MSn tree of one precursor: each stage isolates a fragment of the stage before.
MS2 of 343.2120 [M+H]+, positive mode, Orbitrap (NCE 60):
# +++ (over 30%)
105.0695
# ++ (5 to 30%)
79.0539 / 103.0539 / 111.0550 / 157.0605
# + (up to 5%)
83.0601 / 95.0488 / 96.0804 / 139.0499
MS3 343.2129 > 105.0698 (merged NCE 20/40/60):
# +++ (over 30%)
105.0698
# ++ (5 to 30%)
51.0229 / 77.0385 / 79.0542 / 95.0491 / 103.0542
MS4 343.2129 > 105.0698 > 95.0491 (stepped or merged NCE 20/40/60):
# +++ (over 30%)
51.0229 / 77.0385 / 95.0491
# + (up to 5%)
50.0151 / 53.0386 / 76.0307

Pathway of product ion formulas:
C19H27N4O2+ -(C11H18N4O2)-> C8H9+
Determine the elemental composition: C19H26N4O2
Write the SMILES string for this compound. CN1N=C(C(=O)NCC2CCN(CCc3ccccc3)C2)CCC1=O
